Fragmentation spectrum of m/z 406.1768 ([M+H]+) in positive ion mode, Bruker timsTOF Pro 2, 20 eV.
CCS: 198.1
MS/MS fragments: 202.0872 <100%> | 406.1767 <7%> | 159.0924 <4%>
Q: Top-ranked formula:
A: C23H23N3O4
Q: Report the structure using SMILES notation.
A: c1cc(N2CCCCC2=O)ccc1C(=O)NC(Cc1c[nH]c2ccccc12)C(=O)O
